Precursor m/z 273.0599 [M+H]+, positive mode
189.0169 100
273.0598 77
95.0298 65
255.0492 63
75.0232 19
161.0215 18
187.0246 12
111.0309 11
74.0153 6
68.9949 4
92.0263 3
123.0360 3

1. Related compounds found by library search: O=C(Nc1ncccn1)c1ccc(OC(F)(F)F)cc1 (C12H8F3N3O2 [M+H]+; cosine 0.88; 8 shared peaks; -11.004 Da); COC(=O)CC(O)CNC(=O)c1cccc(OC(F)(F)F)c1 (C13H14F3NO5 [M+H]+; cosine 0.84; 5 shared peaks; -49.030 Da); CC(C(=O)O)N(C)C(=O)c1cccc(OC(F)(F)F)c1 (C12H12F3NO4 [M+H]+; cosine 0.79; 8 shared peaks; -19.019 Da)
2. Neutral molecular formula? C10H7F3N4O2
3. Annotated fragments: 255.0492 C10H6F3N4O+, 189.0169 C8H4F3O2+, 161.0215 C7H4F3O+, 75.0232 C6H3+, 68.9949 CF3+
4. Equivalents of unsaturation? 8
5. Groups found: amide; benzene ring; trifluoromethyl
6. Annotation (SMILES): O=C(Nc1nnc[nH]1)c1ccc(OC(F)(F)F)cc1
7. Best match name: N-(4H-1,2,4-triazol-3-yl)-4-(trifluoromethoxy)benzamide
8. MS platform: Bruker timsTOF Pro 2
9. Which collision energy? stepped 20/40/60 eV
10. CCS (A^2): 159.7
